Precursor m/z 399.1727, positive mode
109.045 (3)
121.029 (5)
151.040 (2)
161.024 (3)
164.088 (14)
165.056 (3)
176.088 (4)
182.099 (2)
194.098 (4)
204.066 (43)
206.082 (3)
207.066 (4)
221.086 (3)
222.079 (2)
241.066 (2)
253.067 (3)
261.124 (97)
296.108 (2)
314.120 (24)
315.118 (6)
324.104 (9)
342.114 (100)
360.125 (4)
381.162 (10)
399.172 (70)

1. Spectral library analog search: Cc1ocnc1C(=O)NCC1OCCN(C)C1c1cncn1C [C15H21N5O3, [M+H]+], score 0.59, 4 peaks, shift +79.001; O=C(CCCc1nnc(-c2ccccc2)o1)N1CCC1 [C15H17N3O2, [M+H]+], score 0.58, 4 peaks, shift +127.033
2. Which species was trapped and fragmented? [M+H]+
3. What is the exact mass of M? 398.1642
4. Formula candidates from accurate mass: C15H29ClFN4O3P (+1.1 ppm), C22H23FN2O4 (+3.1 ppm), C19H33ClF2S2 (-6.5 ppm); 121 CHNOPSFCl formulas within 10 ppm
5. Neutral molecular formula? C22H23FN2O4
6. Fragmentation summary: 342.114 C19H17FNO4+, 314.120 C18H17FNO3+, 164.088 C10H11FN+
7. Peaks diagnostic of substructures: 109.045 = fluorobenzyl
8. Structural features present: amide; benzene ring; morpholine; aryl fluoride
9. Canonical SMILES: O=C(NC1CC1)c1cccc(OCC(=O)N2CCOC(c3ccc(F)cc3)C2)c1
10. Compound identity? N-cyclopropyl-3-{2-[2-(4-fluorophenyl)morpholin-4-yl]-2-oxoethoxy}benzamide
11. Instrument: Bruker timsTOF Pro 2
12. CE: 20 eV
13. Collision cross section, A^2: 197.9
